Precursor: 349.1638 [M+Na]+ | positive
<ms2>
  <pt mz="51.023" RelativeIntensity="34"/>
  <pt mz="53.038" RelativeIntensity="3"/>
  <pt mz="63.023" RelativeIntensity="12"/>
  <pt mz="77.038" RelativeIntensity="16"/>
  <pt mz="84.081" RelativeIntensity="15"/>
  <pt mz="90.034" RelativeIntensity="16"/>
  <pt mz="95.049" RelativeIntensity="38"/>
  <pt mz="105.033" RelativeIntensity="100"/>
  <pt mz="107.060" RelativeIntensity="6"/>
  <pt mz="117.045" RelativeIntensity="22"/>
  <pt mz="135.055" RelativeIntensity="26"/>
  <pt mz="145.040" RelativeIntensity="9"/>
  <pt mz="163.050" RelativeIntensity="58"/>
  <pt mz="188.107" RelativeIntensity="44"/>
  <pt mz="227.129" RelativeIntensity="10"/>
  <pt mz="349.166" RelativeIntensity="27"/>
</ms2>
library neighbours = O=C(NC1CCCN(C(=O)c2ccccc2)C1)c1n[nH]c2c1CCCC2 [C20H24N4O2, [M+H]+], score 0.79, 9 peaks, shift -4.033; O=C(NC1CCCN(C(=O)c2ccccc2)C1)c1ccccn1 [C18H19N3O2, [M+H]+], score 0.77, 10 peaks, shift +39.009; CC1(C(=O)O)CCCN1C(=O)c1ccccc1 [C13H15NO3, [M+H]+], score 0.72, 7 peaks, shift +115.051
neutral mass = 326.1743
formula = C18H22N4O2
precursor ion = C18H22N4NaO2+
instrument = Orbitrap ID-X, MSn scans merged into one pseudo-MS2
collision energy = stepped or merged NCE 20/30/40/60
